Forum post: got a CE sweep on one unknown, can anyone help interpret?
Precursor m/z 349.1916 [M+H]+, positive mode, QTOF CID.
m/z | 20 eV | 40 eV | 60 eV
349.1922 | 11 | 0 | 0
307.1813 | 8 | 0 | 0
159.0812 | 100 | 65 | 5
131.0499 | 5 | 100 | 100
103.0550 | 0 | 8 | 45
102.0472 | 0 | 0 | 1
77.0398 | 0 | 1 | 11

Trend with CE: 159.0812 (C11H11O+) dominant early, 131.0499 (C9H7O+) dominant late.
Q: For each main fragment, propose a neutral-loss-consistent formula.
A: 159.0812 C11H11O+, 131.0499 C9H7O+, 103.0550 C8H7+, 77.0398 C6H5+
Q: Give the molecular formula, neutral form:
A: C22H24N2O2
Q: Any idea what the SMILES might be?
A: c1cc(C2CCC2)ccc1C(=O)N1CCCN(C(C)=O)c2ccccc21
Q: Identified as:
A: 1-[5-(4-cyclobutylbenzoyl)-2,3,4,5-tetrahydro-1H-1,5-benzodiazepin-1-yl]ethan-1-one
